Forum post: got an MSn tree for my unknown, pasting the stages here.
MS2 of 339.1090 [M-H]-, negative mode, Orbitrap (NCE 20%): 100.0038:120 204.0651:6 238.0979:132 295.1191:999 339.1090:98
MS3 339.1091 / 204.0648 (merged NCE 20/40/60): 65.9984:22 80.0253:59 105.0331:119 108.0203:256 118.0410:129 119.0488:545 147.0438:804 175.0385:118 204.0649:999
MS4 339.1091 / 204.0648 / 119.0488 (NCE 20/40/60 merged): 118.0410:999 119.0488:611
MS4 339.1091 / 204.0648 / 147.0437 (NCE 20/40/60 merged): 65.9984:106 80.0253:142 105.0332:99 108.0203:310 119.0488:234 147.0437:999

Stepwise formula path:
C17H15N4O4-, minus C8H7O2 gives C9H8N4O2-, minus C3H3NO2 gives C6H5N3-
C17H15N4O4-, minus C8H7O2 gives C9H8N4O2-, minus C2H3NO gives C7H5N3O-
What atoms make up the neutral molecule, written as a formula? C17H16N4O4
Name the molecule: Enarodustat
Identify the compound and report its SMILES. O=C(O)CNC(=O)c1c(=O)cc(CCc2ccccc2)n2[nH]cnc12
